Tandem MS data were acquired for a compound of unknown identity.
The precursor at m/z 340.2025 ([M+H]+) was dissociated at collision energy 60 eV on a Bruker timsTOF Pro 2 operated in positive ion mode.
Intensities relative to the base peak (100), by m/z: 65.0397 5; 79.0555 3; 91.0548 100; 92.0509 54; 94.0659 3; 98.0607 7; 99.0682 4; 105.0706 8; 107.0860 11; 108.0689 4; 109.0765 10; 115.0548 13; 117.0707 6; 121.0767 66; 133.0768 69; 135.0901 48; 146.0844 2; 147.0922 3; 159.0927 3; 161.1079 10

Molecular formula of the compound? C20H25N3O2
Report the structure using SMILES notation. Cc1cccc(OC(C)C(=O)N2CCN(c3cccc(C)n3)CC2)c1
